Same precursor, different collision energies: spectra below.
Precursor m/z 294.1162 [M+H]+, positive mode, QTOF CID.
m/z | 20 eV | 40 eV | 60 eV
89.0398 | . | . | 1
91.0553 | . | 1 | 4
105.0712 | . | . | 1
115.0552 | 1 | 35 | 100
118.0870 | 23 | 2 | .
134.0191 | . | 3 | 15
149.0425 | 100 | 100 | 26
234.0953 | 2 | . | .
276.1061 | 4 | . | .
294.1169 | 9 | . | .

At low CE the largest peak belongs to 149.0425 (C9H9S+); by high CE, 115.0552 (C9H7+) is largest.
FORMULA	C15H19NO3S
SMILES	CCN(CCC(=O)O)C(=O)C1SCCc2ccccc21
